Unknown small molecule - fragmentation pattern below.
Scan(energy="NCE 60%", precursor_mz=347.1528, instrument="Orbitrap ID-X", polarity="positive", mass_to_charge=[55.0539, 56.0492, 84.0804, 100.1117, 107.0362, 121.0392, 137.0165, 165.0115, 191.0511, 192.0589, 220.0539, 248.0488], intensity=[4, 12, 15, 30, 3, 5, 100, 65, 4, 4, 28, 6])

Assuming [M+H]+, what neutral mass results? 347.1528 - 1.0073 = 346.1455 Da.
Against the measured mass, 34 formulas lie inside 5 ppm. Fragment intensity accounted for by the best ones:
C16H24ClFN2O3 -1.2 ppm, 100%
C10H19FN10OS +2.1 ppm, 98%
C17H22N4O2S -2.4 ppm, 100%
C12H25F2N2O5P -4.0 ppm, 97%
Tie-break: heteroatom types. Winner C17H22N4O2S (-2.4 ppm, RDBE 9); runner-up C16H24ClFN2O3 needs more element kinds.
Interpreting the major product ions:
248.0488 C11H10N3O2S+, loss of C6H13N
220.0539 C10H10N3OS+, loss of C7H13NO
165.0115 C7H5N2OS+, loss of C10H18N2O
137.0165 C6H5N2S+, loss of C11H18N2O2
100.1117 C6H14N+, loss of C11H9N3O2S
84.0804 C5H10N+, loss of C12H13N3O2S; tetrahydropyridinium (piperidine type)
56.0492 C3H6N+, loss of C14H17N3O2S
Which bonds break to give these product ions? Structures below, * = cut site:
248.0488 *C(c1ccco1)c1sc2nc(CC)nn2c1O
100.1117 *N1CCCC(C)C1
84.0804 *C1CCCN(*)C1
Formula C17H22N4O2S - structure CCc1nc2sc(C(c3ccco3)N3CCCC(C)C3)c(O)n2n1.
